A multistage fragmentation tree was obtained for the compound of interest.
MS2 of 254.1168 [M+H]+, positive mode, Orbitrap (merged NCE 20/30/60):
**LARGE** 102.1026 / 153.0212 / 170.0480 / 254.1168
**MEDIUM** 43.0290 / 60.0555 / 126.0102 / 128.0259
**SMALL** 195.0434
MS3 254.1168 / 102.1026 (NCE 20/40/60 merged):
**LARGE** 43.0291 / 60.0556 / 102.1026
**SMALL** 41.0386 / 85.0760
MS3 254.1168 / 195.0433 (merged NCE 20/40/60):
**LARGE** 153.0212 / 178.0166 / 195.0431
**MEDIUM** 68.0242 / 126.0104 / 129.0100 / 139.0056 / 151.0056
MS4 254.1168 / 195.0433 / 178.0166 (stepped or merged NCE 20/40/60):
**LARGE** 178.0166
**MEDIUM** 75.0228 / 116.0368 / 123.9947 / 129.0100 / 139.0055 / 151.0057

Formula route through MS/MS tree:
C11H17ClN5+, minus C3H9N gives C8H8ClN4+, minus H3N gives C8H5ClN3+
What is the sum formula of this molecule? C11H16ClN5. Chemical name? chlorguanide. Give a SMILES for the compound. CC(C)N=C(N)N=C(N)Nc1ccc(Cl)cc1.
